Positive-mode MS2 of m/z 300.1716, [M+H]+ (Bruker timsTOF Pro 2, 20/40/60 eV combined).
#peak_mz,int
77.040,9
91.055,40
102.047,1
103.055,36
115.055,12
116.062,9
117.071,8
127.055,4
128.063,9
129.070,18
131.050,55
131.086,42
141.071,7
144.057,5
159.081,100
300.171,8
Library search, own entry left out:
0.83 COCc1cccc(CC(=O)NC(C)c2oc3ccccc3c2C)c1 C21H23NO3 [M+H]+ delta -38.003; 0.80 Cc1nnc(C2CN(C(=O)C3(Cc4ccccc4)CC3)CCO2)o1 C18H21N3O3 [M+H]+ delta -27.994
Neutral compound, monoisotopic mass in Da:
299.1634
Which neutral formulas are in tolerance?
C12H24F3N3S (+0.1 ppm), C17H21N3O2 (+3.2 ppm), C12H22ClN7 (+6.0 ppm); 22 CHNOPSFCl formulas within 10 ppm
What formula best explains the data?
C17H21N3O2
Any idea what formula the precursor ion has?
C17H22N3O2+
For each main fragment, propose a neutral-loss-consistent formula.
159.081 C11H11O+; 131.086 C10H11+; 131.050 C9H7O+; 129.070 C10H9+; 128.063 C10H8+; 115.055 C9H7+; 103.055 C8H7+; 91.055 C7H7+
SMILES:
O=C(c1ccccc1C1CCC1)N1CCN2C(=O)NCC2C1
